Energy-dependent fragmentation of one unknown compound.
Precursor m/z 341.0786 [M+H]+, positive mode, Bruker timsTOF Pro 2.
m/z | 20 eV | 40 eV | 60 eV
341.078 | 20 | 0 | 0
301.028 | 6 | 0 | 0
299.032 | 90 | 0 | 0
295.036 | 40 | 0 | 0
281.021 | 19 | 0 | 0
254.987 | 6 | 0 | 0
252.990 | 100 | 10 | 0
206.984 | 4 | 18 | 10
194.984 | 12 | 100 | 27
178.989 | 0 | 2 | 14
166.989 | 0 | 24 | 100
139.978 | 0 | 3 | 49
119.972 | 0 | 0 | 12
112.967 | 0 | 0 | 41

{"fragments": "299.032 C9H10F3N2O4S+; 295.036 C10H10F3N2O3S+; 281.021 C9H8F3N2O3S+; 252.990 C7H4F3N2O3S+; 206.984 C6H2F3N2OS+; 194.984 C5H2F3N2OS+; 178.989 C5H2F3N2S+", "formula": "C12H15F3N2O4S", "smiles": "CCOC(=O)c1nc(NC(=O)COC(C)C)sc1C(F)(F)F"}
